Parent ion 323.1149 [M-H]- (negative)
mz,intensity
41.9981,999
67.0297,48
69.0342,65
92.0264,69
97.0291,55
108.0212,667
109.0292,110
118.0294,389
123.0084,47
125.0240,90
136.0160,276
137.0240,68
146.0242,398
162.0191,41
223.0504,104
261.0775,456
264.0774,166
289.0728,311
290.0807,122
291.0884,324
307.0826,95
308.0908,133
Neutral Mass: 324.1222
Candidate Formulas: C17H16N4O3 (-0.2 ppm), C9H17F5N4O3 (+0.3 ppm), C9H18ClFN8O2 (-1.1 ppm), C12H19F3N4OS (-3.1 ppm), C14H17FN4O4 (-3.7 ppm); 25 CHNOPSFCl formulas within 5 ppm
Formula: C17H16N4O3
Smiles: COc1ccc(O)c(C(=O)NCc2ccc(-n3ccnc3)nc2)c1
Instrument: Orbitrap ID-X
Collision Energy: NCE 60%
